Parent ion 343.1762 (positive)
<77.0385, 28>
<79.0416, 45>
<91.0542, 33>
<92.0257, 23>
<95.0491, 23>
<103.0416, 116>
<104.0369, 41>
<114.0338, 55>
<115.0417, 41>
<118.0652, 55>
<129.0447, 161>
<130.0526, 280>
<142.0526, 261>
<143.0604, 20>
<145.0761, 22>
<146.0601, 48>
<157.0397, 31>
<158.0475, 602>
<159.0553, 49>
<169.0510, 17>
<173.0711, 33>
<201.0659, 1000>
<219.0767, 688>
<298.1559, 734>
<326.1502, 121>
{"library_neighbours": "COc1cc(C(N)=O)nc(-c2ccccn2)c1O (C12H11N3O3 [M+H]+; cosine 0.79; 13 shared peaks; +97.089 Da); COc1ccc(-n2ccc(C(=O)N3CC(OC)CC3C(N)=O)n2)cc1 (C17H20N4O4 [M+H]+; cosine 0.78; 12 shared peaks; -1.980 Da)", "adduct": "[M+H]+", "formula": "C18H22N4O3", "neutral_losses": "H3N (ammonia) to 326.1502, CH3NO (formamide (or NH3 + CO)) to 298.1559", "groups": "amide, methoxy, benzene ring, pyrazole", "smiles": "COc1ccc(-n2ccc(C(=O)NC3(C(N)=O)CCCCC3)n2)cc1", "instrument": "Orbitrap ID-X, MSn scans merged into one pseudo-MS2", "collision_energy": "stepped or merged NCE 15/20/40/60"}
